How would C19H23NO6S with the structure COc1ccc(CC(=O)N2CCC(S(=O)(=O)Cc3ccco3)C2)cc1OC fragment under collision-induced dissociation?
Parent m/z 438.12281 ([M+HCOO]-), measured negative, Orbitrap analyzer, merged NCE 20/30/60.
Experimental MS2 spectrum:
high, > 30 %: 44.99761, 63.96182 [O2S-], 312.09092 [C14H18NO5S-]
mid, 5–30 %: 64.96967 [HO2S-], 134.02743 [C4H8NO2S-], 136.05231 [C8H8O2-], 248.12875 [C14H18NO3-], 392.11694 [C19H22NO6S-]
